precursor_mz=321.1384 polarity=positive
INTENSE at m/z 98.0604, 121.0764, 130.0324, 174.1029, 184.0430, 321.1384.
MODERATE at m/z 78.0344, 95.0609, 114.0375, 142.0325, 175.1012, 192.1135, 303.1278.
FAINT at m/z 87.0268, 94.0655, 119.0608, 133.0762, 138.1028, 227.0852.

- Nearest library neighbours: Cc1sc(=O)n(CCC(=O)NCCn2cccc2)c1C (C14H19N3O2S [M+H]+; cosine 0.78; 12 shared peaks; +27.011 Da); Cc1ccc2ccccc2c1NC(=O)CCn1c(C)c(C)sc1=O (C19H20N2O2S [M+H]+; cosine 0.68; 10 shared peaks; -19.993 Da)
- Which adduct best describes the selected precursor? [M+H]+
- Formulas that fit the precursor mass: C11H23ClF2N2O4 (-1.0 ppm), C15H20N4O2S (+1.3 ppm), C12H24ClF3N2S (+3.3 ppm); 49 CHNOPSFCl formulas within 10 ppm
- Chemical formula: C15H20N4O2S
- Resolved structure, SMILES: Cc1sc(=O)n(CCC(=O)NCCNc2ccccn2)c1C
- MS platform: Bruker timsTOF Pro 2
- Which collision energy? stepped 20/40/60 eV
- Collision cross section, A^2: 170.1
